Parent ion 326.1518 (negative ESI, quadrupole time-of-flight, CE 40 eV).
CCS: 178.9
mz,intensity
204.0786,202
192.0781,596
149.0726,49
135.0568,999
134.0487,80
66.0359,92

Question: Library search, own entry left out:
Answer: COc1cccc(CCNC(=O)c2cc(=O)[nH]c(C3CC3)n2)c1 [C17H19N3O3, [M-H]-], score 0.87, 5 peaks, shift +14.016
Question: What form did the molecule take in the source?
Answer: [M-H]-
Question: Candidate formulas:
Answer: C18H21N3O3 (+2.4 ppm), C16H23F2N3S (+3.1 ppm), C17H26ClNO3 (-3.2 ppm), C11H26FN5OS2 (+8.5 ppm), C11H26N3O6P (+9.6 ppm); 37 CHNOPSFCl formulas within 10 ppm
Question: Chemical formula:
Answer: C18H21N3O3
Question: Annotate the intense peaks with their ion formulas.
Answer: 204.0786 C10H10N3O2-, 192.0781 C9H10N3O2-, 135.0568 C7H7N2O-, 134.0487 C7H6N2O-, 66.0359 C4H4N-
Question: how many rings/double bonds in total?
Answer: 10
Question: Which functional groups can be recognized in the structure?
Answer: amide, methoxy, benzene ring, pyrimidine
Question: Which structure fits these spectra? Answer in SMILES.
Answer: C1(c2nc(C(=O)N(C)CCc3ccccc3OC)cc(=O)[nH]2)CC1
